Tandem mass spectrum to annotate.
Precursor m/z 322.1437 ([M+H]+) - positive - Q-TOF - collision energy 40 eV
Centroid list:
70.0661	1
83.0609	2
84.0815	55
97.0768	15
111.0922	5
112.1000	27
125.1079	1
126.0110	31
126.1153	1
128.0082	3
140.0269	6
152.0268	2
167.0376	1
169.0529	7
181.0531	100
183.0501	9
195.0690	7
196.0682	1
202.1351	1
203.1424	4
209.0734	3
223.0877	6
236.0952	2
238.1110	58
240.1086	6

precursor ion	C15H21ClN5O+
formula	C15H20ClN5O
rdbe	8
smiles	Cc1noc(C(C)N2CCN(Cc3ccncc3Cl)CC2)n1
